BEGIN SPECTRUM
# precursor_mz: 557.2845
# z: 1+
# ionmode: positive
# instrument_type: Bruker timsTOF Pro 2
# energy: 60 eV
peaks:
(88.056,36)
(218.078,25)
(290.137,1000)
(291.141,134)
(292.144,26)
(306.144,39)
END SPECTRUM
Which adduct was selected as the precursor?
[2M+Na]+
Which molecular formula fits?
C14H21NO4
Which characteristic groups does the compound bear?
amide; alcohol; furan
Write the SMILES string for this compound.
CCOC1CC(O)(CNC(=O)c2ccoc2)C1(C)C
